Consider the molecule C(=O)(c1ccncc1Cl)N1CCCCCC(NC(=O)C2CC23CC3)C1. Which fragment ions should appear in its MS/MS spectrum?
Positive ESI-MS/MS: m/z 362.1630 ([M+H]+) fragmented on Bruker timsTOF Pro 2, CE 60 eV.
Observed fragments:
m/z=139.9901, relInt=100; m/z=111.9952, relInt=64; m/z=110.0966, relInt=16; m/z=84.9842, relInt=16; m/z=67.0544, relInt=14; m/z=65.0387, relInt=6
Ion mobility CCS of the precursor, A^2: 186.8
